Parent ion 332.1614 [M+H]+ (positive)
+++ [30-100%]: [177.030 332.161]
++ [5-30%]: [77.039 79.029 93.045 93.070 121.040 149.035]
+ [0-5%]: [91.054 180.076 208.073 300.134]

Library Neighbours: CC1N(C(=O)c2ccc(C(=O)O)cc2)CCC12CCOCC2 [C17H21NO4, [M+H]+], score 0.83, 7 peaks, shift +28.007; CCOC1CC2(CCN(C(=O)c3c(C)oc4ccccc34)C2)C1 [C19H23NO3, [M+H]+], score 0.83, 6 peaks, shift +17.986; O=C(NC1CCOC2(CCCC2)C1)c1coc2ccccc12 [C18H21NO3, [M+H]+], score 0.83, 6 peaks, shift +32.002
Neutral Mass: 331.1532
Formula: C17H21N3O4
Precursor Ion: C17H22N3O4+
Fragments: 177.030 C8H5N2O3+, 149.035 C7H5N2O2+, 121.040 C6H5N2O+, 93.070 C7H9+, 93.045 C5H5N2+, 91.054 C7H7+, 79.029 C4H3N2+, 77.039 C6H5+
Smiles: COC1CC(N(C)C(=O)c2cnc3c(c2)NC(=O)CO3)C12CCC2
Instrument: Bruker timsTOF Pro 2
Collision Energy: 20/40/60 eV combined
Ccs: 185.2
